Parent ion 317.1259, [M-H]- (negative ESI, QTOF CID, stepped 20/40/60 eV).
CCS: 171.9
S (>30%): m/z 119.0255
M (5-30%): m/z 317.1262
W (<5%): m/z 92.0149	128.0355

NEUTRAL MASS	318.1328
FORMULA	C15H18N4O4
NAME	4-({3-[(5-cyanopyridin-2-yl)oxy]pyrrolidine-1-carbonyl}amino)butanoic acid
SMILES	C(CNC(=O)N1CCC(Oc2ccc(C#N)cn2)C1)CC(=O)O
